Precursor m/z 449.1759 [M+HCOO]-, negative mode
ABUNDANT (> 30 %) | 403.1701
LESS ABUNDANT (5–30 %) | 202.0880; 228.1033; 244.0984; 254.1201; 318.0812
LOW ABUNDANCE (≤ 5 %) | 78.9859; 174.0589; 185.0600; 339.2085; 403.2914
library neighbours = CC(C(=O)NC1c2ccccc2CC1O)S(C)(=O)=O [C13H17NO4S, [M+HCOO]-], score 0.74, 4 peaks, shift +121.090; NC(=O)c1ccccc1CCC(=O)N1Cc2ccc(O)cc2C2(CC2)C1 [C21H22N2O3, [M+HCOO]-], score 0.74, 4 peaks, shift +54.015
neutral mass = 404.1770
candidate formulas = C22H24N6S (-1.5 ppm), C21H28N2O4S (+1.8 ppm), C14H25FN8O3S (+5.6 ppm); 124 CHNOPSFCl formulas within 10 ppm
formula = C21H28N2O4S
fragments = 403.1701 C21H27N2O4S-; 339.2085 C21H27N2O2-; 318.0812 C16H16NO4S-; 254.1201 C16H16NO2-; 228.1033 C14H14NO2-; 202.0880 C12H12NO2-
neutral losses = CH2O2 (formic acid from the adduct) to 403.1701
smiles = Cc1ccc2c(CC(=O)NC3CS(=O)(=O)CC3N3CCCCC3)coc2c1C
instrument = Bruker timsTOF Pro 2
collision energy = stepped 20/40/60 eV
ccs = 201.2
